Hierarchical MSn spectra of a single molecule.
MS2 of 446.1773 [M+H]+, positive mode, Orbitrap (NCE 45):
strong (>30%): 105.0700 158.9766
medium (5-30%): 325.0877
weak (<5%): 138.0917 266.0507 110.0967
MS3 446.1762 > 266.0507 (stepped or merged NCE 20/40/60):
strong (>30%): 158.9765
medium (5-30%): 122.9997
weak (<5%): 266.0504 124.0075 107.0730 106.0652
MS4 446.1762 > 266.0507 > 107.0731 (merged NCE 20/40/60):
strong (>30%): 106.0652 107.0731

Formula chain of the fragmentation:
C24H30Cl2N3O+ -(C10H16N2O)-> C14H14Cl2N+ -(C7H5Cl2)-> C7H9N+
formula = C24H29Cl2N3O
smiles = Cc1ccc(CNC(=O)N2CCCC3(CCN(Cc4ccc(Cl)c(Cl)c4)C3)C2)cc1
